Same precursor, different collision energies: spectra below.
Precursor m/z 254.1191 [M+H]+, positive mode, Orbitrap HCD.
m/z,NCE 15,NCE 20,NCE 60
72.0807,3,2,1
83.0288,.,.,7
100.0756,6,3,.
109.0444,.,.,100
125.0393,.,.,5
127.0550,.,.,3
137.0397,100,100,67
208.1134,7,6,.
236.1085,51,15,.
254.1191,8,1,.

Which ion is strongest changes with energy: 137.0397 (C8H6FO+) at the low end, 109.0444 (C7H6F+) at the high end.
fragments: 236.1085 C13H15FNO2+; 137.0397 C8H6FO+; 109.0444 C7H6F+
formula: C13H16FNO3
smiles: O=C(O)C(C)(C)CNC(=O)c1ccc(F)cc1C
